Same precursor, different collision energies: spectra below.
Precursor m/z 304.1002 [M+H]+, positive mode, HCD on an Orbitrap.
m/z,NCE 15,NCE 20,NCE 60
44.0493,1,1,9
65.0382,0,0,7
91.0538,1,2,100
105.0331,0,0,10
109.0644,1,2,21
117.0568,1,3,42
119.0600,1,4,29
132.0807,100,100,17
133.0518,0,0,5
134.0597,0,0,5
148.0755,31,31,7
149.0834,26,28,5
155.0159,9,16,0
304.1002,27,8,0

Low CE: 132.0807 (C9H10N+) most intense. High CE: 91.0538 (C7H7+) most intense.
1. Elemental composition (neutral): C16H17NO3S
2. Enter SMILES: c1cccc(C(=O)CN(C)S(=O)(=O)c2ccc(C)cc2)c1
